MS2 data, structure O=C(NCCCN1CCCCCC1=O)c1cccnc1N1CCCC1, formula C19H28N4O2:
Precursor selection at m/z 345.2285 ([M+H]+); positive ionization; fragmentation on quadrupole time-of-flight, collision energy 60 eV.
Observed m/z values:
+++, >30%: 157.0767 [C10H9N2+] 156.0689 [C10H8N2+] 130.0659 [C9H8N+] | ++, 5-30%: 175.0872 [C10H11N2O+] 147.0560 [C8H7N2O+] 128.0502 [C9H6N+] 106.0293 [C6H4NO+] 78.0341 [C5H4N+] | +, <5%: 155.0605 [C10H7N2+] 147.0926 [C9H11N2+] 142.0531 [C9H6N2+] 140.0502 133.0401 [C7H5N2O+] 121.0404 [C6H5N2O+] 118.0550 [C7H6N2+] 117.0575 [C8H7N+] 103.0548 98.0975 [C6H12N+] 93.0449 [C5H5N2+]
Ion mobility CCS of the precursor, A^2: 187.3
